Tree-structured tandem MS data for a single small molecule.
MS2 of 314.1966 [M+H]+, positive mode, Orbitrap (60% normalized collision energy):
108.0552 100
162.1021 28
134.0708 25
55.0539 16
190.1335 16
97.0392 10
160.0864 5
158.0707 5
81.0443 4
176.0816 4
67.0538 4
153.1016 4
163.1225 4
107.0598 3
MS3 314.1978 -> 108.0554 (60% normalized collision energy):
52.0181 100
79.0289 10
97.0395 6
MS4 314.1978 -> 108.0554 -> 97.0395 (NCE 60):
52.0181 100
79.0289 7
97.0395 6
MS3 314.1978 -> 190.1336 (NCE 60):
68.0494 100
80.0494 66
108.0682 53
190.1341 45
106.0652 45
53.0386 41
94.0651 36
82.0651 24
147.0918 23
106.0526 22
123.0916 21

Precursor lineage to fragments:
C17H24N5O+ -(C12H18N2O)-> C5H6N3+
C17H24N5O+ -(C6H8N2O)-> C11H16N3+
{"formula": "C17H23N5O", "name": "2-(3-{[(6-tert-butylpyridazin-3-yl)oxy]methyl}pyrrolidin-1-yl)pyrazine", "smiles": "CC(C)(C)c1ccc(OCC2CCN(c3cnccn3)C2)nn1"}
